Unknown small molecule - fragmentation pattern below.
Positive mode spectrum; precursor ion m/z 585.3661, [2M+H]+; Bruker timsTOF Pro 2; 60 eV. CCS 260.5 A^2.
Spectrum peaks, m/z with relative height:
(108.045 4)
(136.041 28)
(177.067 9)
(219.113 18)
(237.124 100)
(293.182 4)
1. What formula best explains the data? C16H24N2O3
2. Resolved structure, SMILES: Cc1cc(C(=O)N2CCC(OC(C)(C)C)CC2)cc(O)n1
